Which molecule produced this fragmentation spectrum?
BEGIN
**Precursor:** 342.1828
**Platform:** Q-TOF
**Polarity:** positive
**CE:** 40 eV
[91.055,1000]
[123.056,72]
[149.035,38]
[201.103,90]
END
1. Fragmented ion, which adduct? [M+H]+
2. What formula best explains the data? C19H23N3O3
3. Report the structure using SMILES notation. CC1(NC(=O)Nc2ccnc(OCc3ccccc3)c2)CCOCC1
